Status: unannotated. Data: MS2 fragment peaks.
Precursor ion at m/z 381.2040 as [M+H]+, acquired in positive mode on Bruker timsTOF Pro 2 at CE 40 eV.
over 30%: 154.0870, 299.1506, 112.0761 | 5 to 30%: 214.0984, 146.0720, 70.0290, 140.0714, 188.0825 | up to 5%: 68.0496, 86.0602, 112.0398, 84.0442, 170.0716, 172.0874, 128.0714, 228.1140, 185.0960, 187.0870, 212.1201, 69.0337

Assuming [M+H]+, subtracting the adduct gives 381.2040 - 1.0073 = 380.1967 Da for the neutral.
Taking C20H24N6O2 from the 63 candidates at 10 ppm (+1.7 ppm error, RDBE 12).
What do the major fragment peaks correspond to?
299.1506 C16H19N4O2+, loss of C4H6N2
214.0984 C12H12N3O+, loss of C8H13N3O
154.0870 C8H12NO2+, loss of C12H13N5
146.0720 C8H8N3+, loss of C12H17N3O2
112.0761 C6H10NO+, loss of C14H15N5O
Annotated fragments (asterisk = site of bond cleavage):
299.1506 *CCCC(=O)N1CCOCC1c1ncnn1-c1ccccc1
214.0984 *CCOCC(*)c1ncnn1-c1ccccc1
154.0870 *CCCC(=O)N1CCOCC1*
146.0720 *c1ncnn1-c1ccccc1
Assigned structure Cc1nccn1CCCC(=O)N1CCOCC1c1ncnn1-c1ccccc1; molecular formula C20H24N6O2.
